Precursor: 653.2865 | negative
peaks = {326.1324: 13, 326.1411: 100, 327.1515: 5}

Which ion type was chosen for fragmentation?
[2M-H]-
Based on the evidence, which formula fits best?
C19H21NO4
Main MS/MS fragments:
326.1411 C19H20NO4-
Instrument:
Bruker timsTOF Pro 2
Collision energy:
20 eV
CCS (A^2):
247.1
